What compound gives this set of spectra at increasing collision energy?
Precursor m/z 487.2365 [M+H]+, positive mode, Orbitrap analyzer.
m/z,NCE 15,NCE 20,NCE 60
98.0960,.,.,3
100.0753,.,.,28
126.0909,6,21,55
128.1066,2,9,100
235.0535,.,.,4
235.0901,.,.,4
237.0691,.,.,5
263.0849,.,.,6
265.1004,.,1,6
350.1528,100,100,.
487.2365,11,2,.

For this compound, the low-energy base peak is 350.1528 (C17H24N3O3S+) and the high-energy base peak is 128.1066 (C7H14NO+).
Fragments: 350.1528 C17H24N3O3S+; 128.1066 C7H14NO+; 126.0909 C7H12NO+; 100.0753 C5H10NO+
Formula: C25H34N4O4S
Smiles: COc1ccc(C)cc1NC(=O)CSc1nc(=O)n(CCCN2CCOCC2)c2c1CCCC2
